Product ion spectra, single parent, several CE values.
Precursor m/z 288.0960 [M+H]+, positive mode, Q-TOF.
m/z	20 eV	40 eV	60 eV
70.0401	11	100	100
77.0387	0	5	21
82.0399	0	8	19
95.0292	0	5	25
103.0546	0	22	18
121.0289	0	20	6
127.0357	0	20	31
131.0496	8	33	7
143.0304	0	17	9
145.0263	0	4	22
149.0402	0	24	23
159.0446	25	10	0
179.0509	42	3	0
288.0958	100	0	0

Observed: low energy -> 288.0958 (C12H13F3N3O2+) base peak; high energy -> 70.0401 (C2H4N3+) base peak.
1. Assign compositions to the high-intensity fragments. 179.0509 C10H8FO2+, 145.0263 C7H4F3+, 143.0304 C7H5F2O+, 131.0496 C9H7O+, 127.0357 C7H5F2+, 103.0546 C8H7+, 82.0399 C3H4N3+, 77.0387 C6H5+
2. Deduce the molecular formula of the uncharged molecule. C12H12F3N3O2
3. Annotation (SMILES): n1(CC(O)COc2ccccc2C(F)(F)F)cnnc1
